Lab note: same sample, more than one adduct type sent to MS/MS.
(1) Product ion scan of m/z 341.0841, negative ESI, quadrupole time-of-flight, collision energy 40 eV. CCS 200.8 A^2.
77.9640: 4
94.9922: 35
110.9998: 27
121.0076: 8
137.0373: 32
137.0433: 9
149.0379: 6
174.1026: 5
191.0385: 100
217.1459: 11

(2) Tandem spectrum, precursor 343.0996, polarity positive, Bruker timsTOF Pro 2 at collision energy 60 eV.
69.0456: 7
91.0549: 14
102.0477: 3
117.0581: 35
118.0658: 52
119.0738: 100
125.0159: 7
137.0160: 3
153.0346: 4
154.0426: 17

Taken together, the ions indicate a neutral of 342.0914 from 341.0841 as [M-H]-, 342.0923 from 343.0996 as [M+H]+.
1. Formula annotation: C14H19ClN4O2S
2. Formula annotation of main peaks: from the [M-H]- precursor, 191.0385 C10H8ClN2-, 121.0076 C2H5N2O2S-, 110.9998 C6H4Cl-, 94.9922 H3N2O2S-, 77.9640 NO2S-
3. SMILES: CC(C)NS(=O)(=O)NCC(c1ccc(Cl)cc1)n1ccnc1
